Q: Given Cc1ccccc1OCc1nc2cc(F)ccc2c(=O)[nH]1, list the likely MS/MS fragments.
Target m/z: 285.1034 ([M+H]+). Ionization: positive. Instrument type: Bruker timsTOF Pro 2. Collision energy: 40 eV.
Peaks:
**ABUNDANT (>30%)** 178.0540 [C9H7FN2O+]
**LESS ABUNDANT (5-30%)** 121.0649 [C8H9O+] 137.0273 138.0352 147.0355 [C8H4FN2+] 150.0352 150.0591 [C8H7FN2+] 177.0461 [C9H6FN2O+]
**LOW ABUNDANCE (<5%)** 136.0410 149.0510 [C8H6FN2+] 151.0420 163.0305 [C8H4FN2O+] 252.0691 [C15H9FN2O+]
